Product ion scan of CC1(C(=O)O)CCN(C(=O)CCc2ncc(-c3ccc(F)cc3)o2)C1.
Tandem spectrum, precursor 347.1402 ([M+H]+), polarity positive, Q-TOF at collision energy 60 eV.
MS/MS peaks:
large:
121.046
medium:
101.039, 123.025, 135.062, 176.052
small:
84.082, 115.055
